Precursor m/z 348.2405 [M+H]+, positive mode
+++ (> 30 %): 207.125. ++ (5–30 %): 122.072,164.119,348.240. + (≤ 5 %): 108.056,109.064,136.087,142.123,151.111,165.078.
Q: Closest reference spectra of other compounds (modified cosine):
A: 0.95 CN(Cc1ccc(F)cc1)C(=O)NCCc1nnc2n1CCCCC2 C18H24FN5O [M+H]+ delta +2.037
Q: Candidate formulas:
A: C18H29N5O2 (+3.2 ppm), C15H33N5O2S (-6.5 ppm), C15H30F5N3 (-8.0 ppm), C23H29N3 (-8.4 ppm); 12 CHNOPSFCl formulas within 10 ppm
Q: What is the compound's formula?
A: C18H29N5O2
Q: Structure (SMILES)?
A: O=C(NCCc1nnc2n1CCCCC2)N1CCC2(CCCOC2)C1
Q: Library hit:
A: N-(2-{5H,6H,7H,8H,9H-[1,2,4]triazolo[4,3-a]azepin-3-yl}ethyl)-7-oxa-2-azaspiro[4.5]decane-2-carboxamide
Q: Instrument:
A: Bruker timsTOF Pro 2
Q: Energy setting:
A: stepped 20/40/60 eV
Q: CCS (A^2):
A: 192.6
